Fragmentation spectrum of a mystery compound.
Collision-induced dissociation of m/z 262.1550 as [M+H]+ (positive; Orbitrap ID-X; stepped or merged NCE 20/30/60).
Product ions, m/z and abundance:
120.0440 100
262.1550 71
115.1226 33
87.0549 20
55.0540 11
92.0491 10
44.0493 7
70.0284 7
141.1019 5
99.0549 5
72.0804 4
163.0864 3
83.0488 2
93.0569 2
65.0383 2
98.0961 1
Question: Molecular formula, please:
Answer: C14H19N3O2
Question: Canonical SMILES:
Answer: CCCC1C(=O)NCCN1C(=O)Cc1ccncc1
